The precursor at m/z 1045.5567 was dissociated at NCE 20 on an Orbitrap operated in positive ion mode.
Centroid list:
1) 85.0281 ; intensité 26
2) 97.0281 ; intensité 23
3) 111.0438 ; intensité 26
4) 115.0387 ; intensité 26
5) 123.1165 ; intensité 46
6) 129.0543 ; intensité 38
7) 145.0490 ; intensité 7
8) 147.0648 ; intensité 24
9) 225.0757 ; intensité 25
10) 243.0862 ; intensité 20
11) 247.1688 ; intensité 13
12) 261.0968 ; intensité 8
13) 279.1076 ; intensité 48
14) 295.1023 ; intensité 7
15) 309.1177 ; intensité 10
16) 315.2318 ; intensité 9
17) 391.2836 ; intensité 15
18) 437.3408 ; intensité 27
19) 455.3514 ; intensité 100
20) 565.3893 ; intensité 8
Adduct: [M+H]+
Formula: C52H84O21
Class: Lipids and lipid-like molecules > Prenol lipids
Np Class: Terpenoids; Triterpenoids; Dammarane and Protostane triterpenoids
Groups: alcohol; glycoside; steroid-type tetracycle
Smiles: CC(C)=CC1CC(C)(O)C2C3CCC4C5(C)CCC(OC6OCC(O)C(OC7OC(CO)C(O)C(O)C7OC7OCC(O)C(O)C7O)C6OC6OC(C)C(O)C(O)C6O)C(C)(C)C5CCC4(C)C34COC2(C4)O1
Name: Jujuboside B
